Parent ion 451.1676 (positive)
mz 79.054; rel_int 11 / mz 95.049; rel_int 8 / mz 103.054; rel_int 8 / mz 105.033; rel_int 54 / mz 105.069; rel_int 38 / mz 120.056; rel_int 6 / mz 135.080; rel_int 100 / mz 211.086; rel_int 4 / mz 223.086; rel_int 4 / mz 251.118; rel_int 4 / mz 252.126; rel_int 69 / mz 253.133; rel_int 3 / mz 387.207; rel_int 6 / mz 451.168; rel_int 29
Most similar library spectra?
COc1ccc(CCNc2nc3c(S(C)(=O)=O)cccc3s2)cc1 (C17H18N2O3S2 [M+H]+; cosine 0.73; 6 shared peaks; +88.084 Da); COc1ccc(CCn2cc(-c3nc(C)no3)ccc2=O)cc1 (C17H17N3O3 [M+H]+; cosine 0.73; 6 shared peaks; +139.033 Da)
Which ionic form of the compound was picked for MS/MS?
[M+H]+
What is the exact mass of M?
450.1613
Candidate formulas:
C21H30F3O3PS (-0.5 ppm), C25H26N2O4S (-2.2 ppm), C16H35ClN2O6S2 (-4.8 ppm), C18H23F5N6S (-4.9 ppm); 127 CHNOPSFCl formulas within 5 ppm
Formula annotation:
C25H26N2O4S
Annotated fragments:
211.086 C13H11N2O+, 135.080 C9H11O+, 120.056 C8H8O+, 105.069 C8H9+, 105.033 C7H5O+, 103.054 C8H7+, 95.049 C6H7O+, 79.054 C6H7+
Output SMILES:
COc1ccc(CCS(=O)(=O)Nc2ccc3c(c2)N(C(=O)c2ccccc2)CCC3)cc1
Instrument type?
Orbitrap ID-X
Which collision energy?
merged NCE 20/30/60
